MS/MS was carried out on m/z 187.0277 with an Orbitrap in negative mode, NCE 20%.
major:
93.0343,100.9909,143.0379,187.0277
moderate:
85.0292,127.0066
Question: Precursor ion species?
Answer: [M-H]-
Question: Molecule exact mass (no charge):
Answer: 188.0353
Question: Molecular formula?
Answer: C7H9ClN2O2
Question: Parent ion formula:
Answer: C7H8ClN2O2-
Question: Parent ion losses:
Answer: CO2 (carbon dioxide) to 143.0379
Question: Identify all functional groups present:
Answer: carboxylic acid, pyrazole, aryl chloride
Question: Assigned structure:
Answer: c1(Cl)cnn(C(C)(C)C(=O)O)c1
Question: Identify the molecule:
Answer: 2-(4-chloro-1H-pyrazol-1-yl)-2-methylpropanoic acid
